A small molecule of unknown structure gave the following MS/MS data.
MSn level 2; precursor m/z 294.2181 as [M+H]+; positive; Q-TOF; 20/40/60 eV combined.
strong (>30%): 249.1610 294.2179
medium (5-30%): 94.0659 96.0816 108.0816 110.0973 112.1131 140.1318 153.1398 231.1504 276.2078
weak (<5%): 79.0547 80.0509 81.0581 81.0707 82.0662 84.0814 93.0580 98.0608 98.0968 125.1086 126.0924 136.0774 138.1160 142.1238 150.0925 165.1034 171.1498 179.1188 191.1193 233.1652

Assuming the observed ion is [M+H]+, M is 294.2181 - 1.0073 = 293.2108 Da.
Note: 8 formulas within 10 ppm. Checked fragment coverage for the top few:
C9H27N9S -0.6 ppm, 68%
C16H27N3O2 +1.7 ppm, 91%
C13H28FN3O3 -2.2 ppm, 56%
C11H28ClN7 +4.6 ppm, 66%
C9H24FN9O +7.0 ppm, 80%
The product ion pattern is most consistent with C16H27N3O2 (mass error +1.7 ppm, RDBE 5).
Given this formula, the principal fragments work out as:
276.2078 C16H26N3O+, loss of water (H2O)
249.1610 C14H21N2O2+, loss of dimethylamine or ethylamine (C2H7N)
231.1504 C14H19N2O+, loss of C2H9NO
153.1398 C9H17N2+, loss of C7H11NO2
140.1318 C8H16N2+, loss of C8H12NO2
112.1131 C7H14N+, loss of C9H14N2O2
110.0973 C7H12N+, loss of C9H16N2O2
108.0816 C7H10N+, loss of C9H18N2O2
96.0816 C6H10N+, loss of C10H18N2O2
Substructure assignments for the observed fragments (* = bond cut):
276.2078 *C1(CN(C)C)CCN(Cc2noc3c2CCCC3)CC1
249.1610 *CC1(O)CCN(Cc2noc3c2CCCC3)CC1
231.1504 *CC1(*)CCN(Cc2noc3c2CCCC3)CC1
153.1398 *CN1CCC(*)(CN(C)C)CC1
The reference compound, CN(C)CC1(O)CCN(Cc2noc3c2CCCC3)CC1, has the formula C16H27N3O2.
